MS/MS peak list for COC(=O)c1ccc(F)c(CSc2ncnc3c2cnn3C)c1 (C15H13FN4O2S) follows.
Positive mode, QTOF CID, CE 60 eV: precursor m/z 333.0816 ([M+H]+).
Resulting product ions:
```
(83.030) 23
(89.039) 3
(96.037) 3 = C6H5F+
(107.029) 7 = C7H4F+
(108.037) 21 = C7H5F+
(109.045) 100 = C7H6F+
(136.032) 7
(137.040) 52 = C8H6FO+
(167.051) 9 = C9H8FO2+
```
